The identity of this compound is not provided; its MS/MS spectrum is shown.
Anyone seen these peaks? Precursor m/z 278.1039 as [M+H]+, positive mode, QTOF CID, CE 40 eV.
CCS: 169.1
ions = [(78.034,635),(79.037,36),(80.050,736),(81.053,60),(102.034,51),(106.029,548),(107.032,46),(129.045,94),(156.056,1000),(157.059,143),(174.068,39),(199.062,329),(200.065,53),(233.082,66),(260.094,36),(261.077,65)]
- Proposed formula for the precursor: C15H12N5O+
- Main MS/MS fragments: 156.056 C9H6N3+; 80.050 C5H6N+; 78.034 C5H4N+
- Annotation, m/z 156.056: C9H6N3+
- What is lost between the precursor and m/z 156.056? C6H6N2O
- Provide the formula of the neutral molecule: C15H11N5O
- Record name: N-[5-(pyrimidin-5-yl)pyridin-2-yl]pyridine-3-carboxamide
- Write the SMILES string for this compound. O=C(Nc1ccc(-c2cncnc2)cn1)c1cccnc1
